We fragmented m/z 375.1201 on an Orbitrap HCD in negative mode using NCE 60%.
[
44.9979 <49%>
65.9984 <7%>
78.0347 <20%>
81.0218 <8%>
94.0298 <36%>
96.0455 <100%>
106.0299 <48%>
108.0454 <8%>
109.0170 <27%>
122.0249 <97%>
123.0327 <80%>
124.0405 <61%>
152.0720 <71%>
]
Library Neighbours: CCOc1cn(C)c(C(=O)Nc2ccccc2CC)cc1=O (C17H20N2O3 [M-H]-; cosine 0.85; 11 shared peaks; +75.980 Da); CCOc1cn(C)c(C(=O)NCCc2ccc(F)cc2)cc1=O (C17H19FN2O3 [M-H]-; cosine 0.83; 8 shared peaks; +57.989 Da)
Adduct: [M+HCOO]-
Neutral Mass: 330.1216
Candidate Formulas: C17H24ClFOS (-0.4 ppm), C17H18N2O5 (+1.0 ppm), C9H22N4O7S (+3.0 ppm), C13H25F2O3PS (-3.4 ppm); 32 CHNOPSFCl formulas within 5 ppm
Formula: C17H18N2O5
Fragments: 152.0720 C8H10NO2-; 124.0405 C6H6NO2-; 123.0327 C6H5NO2-; 122.0249 C6H4NO2-; 96.0455 C5H6NO-
Smiles: CCOc1cn(C)c(C(=O)NCc2ccc3c(c2)OCO3)cc1=O
